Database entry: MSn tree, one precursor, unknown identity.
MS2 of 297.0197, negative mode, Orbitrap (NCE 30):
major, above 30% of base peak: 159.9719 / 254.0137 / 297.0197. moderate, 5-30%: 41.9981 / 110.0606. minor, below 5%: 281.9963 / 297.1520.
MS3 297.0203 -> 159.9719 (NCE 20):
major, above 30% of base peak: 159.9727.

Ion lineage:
C13H11Cl2N2O2- -(C7H7NO2)-> C6H4Cl2N-
ADDUCT	[M-H]-
FORMULA	C13H12Cl2N2O2
SMILES	CC1(C2CC2)NC(=O)N(c2cc(Cl)cc(Cl)c2)C1=O
